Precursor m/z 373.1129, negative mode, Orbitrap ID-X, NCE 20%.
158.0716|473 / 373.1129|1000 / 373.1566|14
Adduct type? [M-H]-
From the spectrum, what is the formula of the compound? C18H19FN4O2S
Inferred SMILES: Cc1cc(F)ccc1S(=O)(=O)NCCn1nc(-c2cccnc2)cc1C
